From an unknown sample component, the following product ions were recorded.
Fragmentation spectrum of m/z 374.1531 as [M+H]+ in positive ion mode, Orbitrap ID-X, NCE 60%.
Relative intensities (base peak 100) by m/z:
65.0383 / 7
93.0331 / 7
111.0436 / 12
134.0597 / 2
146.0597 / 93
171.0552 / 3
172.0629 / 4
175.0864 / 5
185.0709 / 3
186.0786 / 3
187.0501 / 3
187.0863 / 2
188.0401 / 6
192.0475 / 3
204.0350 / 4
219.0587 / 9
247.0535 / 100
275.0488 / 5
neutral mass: 373.1460
precursor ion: C19H24N3O3S+
formula: C19H23N3O3S
groups: amide; methoxy; thioether; benzene ring
smiles: COc1ccccc1-n1ccnc(SCC(=O)NC2CCCCC2)c1=O
